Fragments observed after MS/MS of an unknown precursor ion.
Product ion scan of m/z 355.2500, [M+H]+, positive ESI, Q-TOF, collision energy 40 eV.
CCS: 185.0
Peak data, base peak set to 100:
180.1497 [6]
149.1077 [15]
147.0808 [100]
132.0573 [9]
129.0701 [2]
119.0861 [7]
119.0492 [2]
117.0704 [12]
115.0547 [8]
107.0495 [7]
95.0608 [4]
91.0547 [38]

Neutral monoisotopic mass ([M+H]+): 355.2500 - 1.0073 = 354.2427 Da
Candidates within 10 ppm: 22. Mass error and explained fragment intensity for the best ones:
C18H31FN4O2 -1.1 ppm, 95%
C21H30N4O +2.2 ppm, 100%
C19H35N2O2P -2.5 ppm, 92%
C18H34N4OS -7.4 ppm, 95%
Looks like C21H30N4O is the answer: fragments fit, +2.2 ppm, RDBE 9.
Fragment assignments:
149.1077 C9H13N2+, loss of C12H18N2O
147.0808 C10H11O+, loss of C11H20N4
119.0861 C9H11+, loss of C12H20N4O
117.0704 C9H9+, loss of C12H22N4O
115.0547 C9H7+, loss of C12H24N4O
107.0495 C7H7O+, loss of C14H24N4
91.0547 C7H7+, loss of C14H24N4O; benzyl/tropylium
The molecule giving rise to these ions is COc1ccccc1C=CCNCC1CCCN(C)C1c1ccnn1C (C21H30N4O).
Stereochemistry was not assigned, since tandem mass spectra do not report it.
